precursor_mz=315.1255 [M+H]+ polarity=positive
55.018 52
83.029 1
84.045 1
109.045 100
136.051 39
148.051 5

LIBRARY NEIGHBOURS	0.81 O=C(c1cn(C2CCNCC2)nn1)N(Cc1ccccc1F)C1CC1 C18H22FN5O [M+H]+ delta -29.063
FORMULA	C16H15FN4O2
PRECURSOR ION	C16H16FN4O2+
FRAGMENTS	109.045 C7H6F+, 55.018 C3H3O+
SMILES	c1cc(F)ccc1CNC(=O)CCn1ccn2nccc2c1=O
INSTRUMENT	Orbitrap ID-X
COLLISION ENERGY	NCE 60%
